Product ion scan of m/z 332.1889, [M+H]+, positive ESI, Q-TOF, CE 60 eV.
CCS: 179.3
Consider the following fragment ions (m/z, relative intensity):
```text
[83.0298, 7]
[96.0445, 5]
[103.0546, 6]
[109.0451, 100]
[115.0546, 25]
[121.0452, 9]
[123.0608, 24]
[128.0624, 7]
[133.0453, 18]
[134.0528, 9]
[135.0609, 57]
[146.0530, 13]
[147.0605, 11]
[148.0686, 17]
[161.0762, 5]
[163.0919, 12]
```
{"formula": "C17H22FN5O", "diagnostic_ions": "109.0451 = fluorobenzyl", "smiles": "CCn1cc(CNC(=O)N2CC(C)CC2c2cccc(F)c2)nn1"}
